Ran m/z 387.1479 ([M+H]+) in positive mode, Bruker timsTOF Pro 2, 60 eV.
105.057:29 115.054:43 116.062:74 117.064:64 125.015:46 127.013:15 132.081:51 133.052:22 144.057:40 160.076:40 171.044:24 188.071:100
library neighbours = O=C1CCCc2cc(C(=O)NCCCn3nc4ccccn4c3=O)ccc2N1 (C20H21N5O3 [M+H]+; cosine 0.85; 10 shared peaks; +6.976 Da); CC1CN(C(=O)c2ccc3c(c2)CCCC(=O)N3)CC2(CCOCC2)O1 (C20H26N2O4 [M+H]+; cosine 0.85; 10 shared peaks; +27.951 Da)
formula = C21H23ClN2O3
diagnostic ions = 125.015 = chlorobenzyl
smiles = O=C1CCCc2cc(C(=O)N(CCCO)Cc3cccc(Cl)c3)ccc2N1
